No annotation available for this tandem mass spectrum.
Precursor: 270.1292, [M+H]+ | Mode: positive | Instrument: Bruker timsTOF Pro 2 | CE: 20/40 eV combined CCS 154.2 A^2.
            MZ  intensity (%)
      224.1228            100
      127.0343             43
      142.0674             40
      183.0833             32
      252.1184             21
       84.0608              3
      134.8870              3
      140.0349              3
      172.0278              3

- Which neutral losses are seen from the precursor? H2O (water) to 252.1184
- What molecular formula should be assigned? C14H17F2NO2
- Predicted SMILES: Fc1cccc(F)c1C1CCN(C(=O)C(C)(C)O)C1
- Which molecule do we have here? 1-[3-(2,6-difluorophenyl)pyrrolidin-1-yl]-2-hydroxy-2-methylpropan-1-one
